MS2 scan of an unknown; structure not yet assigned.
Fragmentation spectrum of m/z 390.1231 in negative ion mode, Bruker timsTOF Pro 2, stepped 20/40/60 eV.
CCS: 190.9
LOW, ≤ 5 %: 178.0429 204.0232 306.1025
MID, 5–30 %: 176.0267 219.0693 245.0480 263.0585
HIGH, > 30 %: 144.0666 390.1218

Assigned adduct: [M-H]-. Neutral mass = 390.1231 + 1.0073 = 391.1304 Da.
128 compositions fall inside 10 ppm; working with C19H22ClN3O4 (+1.3 ppm; RDBE 10).
The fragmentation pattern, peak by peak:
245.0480 C13H10ClN2O-, loss of C6H11NO3
219.0693 C12H12ClN2-, loss of C7H9NO4
176.0267 C10H7ClN-, loss of C9H14N2O4
144.0666 C6H10NO3-, loss of C13H11ClN2O
Fragment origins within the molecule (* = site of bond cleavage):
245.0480 *C(=O)Cc1c(C)nn(-c2ccc(Cl)cc2)c1C
219.0693 *Cc1c(C)nn(-c2ccc(Cl)cc2)c1C
144.0666 *N1CCOC(CC(=O)O)C1
The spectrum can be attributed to 2-(4-{2-[1-(4-chlorophenyl)-3,5-dimethyl-1H-pyrazol-4-yl]acetyl}morpholin-2-yl)acetic acid, C19H22ClN3O4, Cc1nn(-c2ccc(Cl)cc2)c(C)c1CC(=O)N1CCOC(CC(=O)O)C1.
